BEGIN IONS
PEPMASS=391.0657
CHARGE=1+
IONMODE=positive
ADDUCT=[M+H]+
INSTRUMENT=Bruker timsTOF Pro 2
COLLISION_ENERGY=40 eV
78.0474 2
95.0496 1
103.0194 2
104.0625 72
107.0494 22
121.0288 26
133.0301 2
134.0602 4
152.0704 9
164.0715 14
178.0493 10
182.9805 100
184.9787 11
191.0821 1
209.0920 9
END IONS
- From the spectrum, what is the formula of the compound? C18H19BrN2O3
- Report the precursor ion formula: C18H20BrN2O3+
- Identify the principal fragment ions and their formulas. 182.9805 C8H8Br+; 164.0715 C9H10NO2+; 121.0288 C7H5O2+; 107.0494 C7H7O+; 104.0625 C8H8+
- SMILES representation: CNC(=O)c1ccc(OCC(=O)NC(C)c2ccc(Br)cc2)cc1
